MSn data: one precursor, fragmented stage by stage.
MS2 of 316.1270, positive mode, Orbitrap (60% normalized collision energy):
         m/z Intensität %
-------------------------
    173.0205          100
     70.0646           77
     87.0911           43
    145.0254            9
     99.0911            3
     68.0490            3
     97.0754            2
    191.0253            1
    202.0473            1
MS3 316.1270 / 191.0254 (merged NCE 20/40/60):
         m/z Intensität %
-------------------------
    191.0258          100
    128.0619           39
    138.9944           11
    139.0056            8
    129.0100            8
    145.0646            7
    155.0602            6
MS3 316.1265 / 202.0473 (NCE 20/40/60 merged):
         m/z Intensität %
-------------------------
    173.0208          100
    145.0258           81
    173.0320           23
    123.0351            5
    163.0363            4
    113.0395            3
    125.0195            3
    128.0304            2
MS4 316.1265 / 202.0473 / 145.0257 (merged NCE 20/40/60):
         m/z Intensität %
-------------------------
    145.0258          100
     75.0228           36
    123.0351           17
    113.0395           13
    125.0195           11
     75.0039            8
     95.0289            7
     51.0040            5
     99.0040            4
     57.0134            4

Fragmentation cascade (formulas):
C14H17F3N3O2+, minus C5H10N2O gives C9H7F3NO+, minus C2H3NO gives C7H4F3+
{"adduct": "[M+H]+", "formula": "C14H16F3N3O2", "smiles": "NC1CCN(C(=O)CNC(=O)c2cccc(C(F)(F)F)c2)C1"}
